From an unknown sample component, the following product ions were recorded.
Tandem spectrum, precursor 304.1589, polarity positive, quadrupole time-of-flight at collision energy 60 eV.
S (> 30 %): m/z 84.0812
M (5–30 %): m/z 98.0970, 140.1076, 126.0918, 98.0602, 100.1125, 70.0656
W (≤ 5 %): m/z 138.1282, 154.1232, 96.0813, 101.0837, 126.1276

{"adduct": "[M+H]+", "formula": "C14H25NO4S", "smiles": "CC1OCCC1S(=O)(=O)C(C)C(=O)N1CCCCCC1"}
